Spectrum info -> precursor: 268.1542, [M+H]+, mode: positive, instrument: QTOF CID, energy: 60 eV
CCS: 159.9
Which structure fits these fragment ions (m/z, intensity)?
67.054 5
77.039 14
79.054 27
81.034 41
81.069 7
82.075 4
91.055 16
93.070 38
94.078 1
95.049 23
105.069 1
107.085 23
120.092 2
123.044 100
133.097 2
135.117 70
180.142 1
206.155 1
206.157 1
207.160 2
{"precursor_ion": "C14H22NO4+", "formula": "C14H21NO4", "rdbe": "5", "groups": "ester, amide, furan", "smiles": "CCOC(=O)C(C)(C)N(C)C(=O)c1cc(C)oc1C"}
